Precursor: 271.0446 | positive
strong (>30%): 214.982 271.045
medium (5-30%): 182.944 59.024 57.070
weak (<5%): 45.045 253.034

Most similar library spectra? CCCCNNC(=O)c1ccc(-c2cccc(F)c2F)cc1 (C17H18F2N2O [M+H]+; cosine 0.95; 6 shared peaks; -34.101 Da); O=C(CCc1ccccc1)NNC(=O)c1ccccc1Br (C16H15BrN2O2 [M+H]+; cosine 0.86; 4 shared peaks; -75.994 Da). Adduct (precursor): [M+H]+. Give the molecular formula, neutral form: C11H15BrN2O. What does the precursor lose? C4H8 (butene) to 214.982. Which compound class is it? Benzene and substituted derivatives / Benzoic acids and derivatives. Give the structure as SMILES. C(C)CCNNC(=O)c1ccc(Br)cc1. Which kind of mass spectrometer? Orbitrap ID-X. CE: NCE 20.
